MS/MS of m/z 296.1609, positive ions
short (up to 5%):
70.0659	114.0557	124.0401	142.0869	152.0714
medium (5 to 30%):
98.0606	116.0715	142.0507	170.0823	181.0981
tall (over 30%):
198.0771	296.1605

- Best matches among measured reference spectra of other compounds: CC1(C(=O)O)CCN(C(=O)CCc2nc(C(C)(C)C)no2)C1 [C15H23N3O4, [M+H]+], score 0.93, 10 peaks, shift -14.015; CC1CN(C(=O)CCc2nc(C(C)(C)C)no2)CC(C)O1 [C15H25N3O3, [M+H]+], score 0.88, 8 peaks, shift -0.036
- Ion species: [M+H]+
- Neutral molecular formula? C14H21N3O4
- Composition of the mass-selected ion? C14H22N3O4+
- Translate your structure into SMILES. CC(C)(C)c1noc(CCC(=O)N2CCC(C(=O)O)C2)n1
- Instrument: Bruker timsTOF Pro 2
- Which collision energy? 20/40/60 eV combined
- Collision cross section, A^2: 172.1
